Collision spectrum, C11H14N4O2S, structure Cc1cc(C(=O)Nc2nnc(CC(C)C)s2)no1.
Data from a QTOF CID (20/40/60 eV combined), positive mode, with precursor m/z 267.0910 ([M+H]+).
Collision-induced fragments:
+++ [over 30%]: 184.055 [C7H10N3OS+], 267.091 [C11H15N4O2S+] | ++ [5 to 30%]: 142.008 [C4H4N3OS+], 69.009, 186.051 | + [up to 5%]: 141.000, 74.006, 141.049 [C6H9N2S+]
